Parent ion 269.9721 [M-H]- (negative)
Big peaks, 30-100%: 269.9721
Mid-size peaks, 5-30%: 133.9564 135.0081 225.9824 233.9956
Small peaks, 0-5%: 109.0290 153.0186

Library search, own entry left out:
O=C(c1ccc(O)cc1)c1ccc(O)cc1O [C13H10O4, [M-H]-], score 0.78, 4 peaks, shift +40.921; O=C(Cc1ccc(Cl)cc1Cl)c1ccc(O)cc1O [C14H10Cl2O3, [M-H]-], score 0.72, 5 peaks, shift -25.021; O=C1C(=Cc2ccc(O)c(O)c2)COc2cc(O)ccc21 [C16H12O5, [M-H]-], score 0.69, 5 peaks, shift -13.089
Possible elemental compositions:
C7H5ClF3N3OS (-0.1 ppm), C6H5F3N3O2PS (+0.6 ppm), C5HF4N5O2S (+2.5 ppm), C7H7F2NO4S2 (+3.4 ppm), C11H7Cl2NO3 (-3.4 ppm); 13 CHNOPSFCl formulas within 5 ppm
Which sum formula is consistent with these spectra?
C11H7Cl2NO3
Top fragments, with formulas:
233.9956 C11H5ClNO3-; 225.9824 C10H6Cl2NO-; 135.0081 C7H3O3-; 133.9564 C4H2Cl2N-; 109.0290 C6H5O2-
Natural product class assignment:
Alkaloids / Proline alkaloids / Pyrrole alkaloids
Which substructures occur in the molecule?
ketone; phenol; benzene ring; aryl chloride
Give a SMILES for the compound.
O=C(c1cc(Cl)c(Cl)[nH]1)c1c(O)cccc1O
What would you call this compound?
Pyoluteorin
MS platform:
Orbitrap ID-X
Energy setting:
20% (normalized)
